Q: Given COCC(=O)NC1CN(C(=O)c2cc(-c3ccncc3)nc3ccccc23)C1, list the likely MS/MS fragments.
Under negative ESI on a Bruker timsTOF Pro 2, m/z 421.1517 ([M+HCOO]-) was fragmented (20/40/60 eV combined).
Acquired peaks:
204.069 [140] C14H8N2-;
205.077 [872] C14H9N2-;
375.147 [1000] C21H19N4O3-
